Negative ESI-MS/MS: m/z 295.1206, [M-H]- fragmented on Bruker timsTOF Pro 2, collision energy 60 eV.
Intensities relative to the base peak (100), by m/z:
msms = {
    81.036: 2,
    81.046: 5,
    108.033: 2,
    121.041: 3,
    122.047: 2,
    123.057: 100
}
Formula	C16H16N4O2
Groups	amide, nitrile, benzene ring, pyrimidine
Smiles	Cc1ncn(CCC(=O)Nc2cccc(C#N)c2)c(=O)c1C
